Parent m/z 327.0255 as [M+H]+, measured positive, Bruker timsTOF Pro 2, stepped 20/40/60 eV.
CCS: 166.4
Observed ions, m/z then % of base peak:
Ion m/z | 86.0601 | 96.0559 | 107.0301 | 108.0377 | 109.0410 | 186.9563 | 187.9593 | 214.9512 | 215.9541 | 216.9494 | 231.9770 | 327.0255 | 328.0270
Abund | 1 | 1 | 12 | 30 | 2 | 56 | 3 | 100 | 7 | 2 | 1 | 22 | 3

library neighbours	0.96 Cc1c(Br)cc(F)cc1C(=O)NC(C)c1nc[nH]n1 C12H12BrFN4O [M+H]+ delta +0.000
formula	C12H12BrFN4O
smiles	Cc1c(Br)cc(F)cc1C(=O)NCc1cn(C)nn1
